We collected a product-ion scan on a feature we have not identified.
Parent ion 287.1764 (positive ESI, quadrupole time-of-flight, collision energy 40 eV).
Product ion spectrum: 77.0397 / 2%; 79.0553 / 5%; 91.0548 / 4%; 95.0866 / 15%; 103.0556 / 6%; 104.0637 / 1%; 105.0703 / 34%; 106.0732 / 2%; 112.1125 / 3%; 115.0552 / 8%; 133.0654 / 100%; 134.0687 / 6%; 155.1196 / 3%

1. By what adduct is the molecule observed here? [M+H]+
2. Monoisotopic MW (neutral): 286.1681
3. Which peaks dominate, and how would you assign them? 133.0654 C9H9O+, 115.0552 C9H7+, 112.1125 C7H14N+, 105.0703 C8H9+, 103.0556 C8H7+, 95.0866 C7H11+, 91.0548 C7H7+, 79.0553 C6H7+
4. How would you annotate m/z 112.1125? C7H14N+
5. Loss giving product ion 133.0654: C8H14N2O
6. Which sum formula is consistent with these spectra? C17H22N2O2
7. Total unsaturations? 8
8. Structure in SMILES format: O=C(NCC1CC=CCC1)NC1c2ccccc2CC1O
9. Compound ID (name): 1-[(cyclohex-3-en-1-yl)methyl]-3-[(1S,2R)-2-hydroxy-2,3-dihydro-1H-inden-1-yl]urea
